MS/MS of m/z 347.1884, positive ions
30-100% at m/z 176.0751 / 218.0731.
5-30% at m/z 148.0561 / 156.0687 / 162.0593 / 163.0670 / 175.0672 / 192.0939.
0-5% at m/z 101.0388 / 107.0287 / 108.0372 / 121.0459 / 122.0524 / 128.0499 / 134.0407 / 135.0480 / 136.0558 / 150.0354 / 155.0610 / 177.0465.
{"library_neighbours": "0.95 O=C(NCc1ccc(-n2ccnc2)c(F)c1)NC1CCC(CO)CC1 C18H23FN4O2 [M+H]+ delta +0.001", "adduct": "[M+H]+", "formula": "C18H23FN4O2", "precursor_ion": "C18H24FN4O2+", "smiles": "COC1CCCCC1NC(=O)NCc1ccc(-n2ccnc2)c(F)c1", "name": "1-{[3-fluoro-4-(1H-imidazol-1-yl)phenyl]methyl}-3-(2-methoxycyclohexyl)urea", "instrument": "Bruker timsTOF Pro 2", "collision_energy": "60 eV", "ccs": "195.3"}
